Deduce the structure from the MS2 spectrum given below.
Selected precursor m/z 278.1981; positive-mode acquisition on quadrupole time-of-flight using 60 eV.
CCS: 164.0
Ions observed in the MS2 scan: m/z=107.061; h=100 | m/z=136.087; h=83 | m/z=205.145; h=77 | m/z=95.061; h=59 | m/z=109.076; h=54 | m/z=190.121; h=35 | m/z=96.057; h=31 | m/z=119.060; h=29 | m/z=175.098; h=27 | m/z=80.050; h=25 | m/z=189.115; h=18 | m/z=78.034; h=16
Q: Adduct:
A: [M+H]+
Q: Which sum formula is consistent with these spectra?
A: C14H23N5O
Q: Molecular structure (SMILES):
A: Cc1cc(N(C)C)nc(N2CCCC2C(=O)N(C)C)n1
